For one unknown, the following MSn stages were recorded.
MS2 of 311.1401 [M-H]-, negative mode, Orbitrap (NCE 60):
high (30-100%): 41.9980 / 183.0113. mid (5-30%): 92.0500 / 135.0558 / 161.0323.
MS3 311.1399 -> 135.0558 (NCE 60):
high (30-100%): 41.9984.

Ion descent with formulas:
C18H19N2O3- -(C11H12O2)-> C7H7N2O-
Question: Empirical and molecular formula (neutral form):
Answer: C18H20N2O3
Question: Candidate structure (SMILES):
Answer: Cc1ncc(C(=O)O)cc1C(=O)NCc1ccc(C(C)C)cc1
